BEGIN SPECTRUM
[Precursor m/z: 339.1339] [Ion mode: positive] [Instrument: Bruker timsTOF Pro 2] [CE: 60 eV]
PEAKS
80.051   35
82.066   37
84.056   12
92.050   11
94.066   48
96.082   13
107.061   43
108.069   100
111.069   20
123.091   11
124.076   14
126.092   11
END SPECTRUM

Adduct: [M+H]+
Candidate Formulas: C14H19ClN6O2 (+2.4 ppm), C7H21F3N8S2 (-4.9 ppm), C18H21F2O2P (+5.6 ppm), C12H23N2O7P (+6.9 ppm), C14H24F2N2OS2 (-9.4 ppm); 72 CHNOPSFCl formulas within 10 ppm
Formula: C14H19ClN6O2
Rdbe: 8
Smiles: C1C(c2cn(C)nn2)C(OC)CN1C(=O)CCn1cc(Cl)cn1
